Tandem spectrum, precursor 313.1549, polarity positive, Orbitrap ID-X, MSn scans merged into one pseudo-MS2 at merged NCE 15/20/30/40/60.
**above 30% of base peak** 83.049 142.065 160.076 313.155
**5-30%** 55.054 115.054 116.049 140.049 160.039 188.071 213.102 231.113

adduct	[M+H]+
neutral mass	312.1474
formula	C18H20N2O3
rdbe	10
smiles	Cc1cc(C(=O)N2CCOCC23CCOC3)nc2ccccc12
